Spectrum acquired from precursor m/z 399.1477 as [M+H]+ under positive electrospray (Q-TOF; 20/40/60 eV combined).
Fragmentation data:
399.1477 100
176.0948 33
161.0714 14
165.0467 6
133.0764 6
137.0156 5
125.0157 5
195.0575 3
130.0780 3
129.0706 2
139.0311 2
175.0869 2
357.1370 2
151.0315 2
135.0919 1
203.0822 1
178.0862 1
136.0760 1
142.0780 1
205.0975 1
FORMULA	C22H23ClN2O3
SMILES	CN1C(=O)CCc2cc(NC(=O)C3(c4ccc(Cl)cc4)CCOCC3)ccc21
